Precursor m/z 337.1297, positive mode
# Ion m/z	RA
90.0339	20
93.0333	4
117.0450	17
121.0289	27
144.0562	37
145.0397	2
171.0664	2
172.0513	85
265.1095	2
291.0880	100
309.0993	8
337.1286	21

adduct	[M+H]+
neutral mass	336.1222
formula	C18H16N4O3
precursor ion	C18H17N4O3+
fragments	291.0880 C16H11N4O2+; 172.0513 C9H6N3O+; 144.0562 C8H6N3+; 121.0289 C7H5O2+; 90.0339 C6H4N+
smiles	CCOC(=O)c1ccc(NC(=O)c2cccc(-n3cncn3)c2)cc1
name	ethyl 4-[3-(1H-1,2,4-triazol-1-yl)benzamido]benzoate
instrument	Bruker timsTOF Pro 2
collision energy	stepped 20/40/60 eV
ccs	182.9
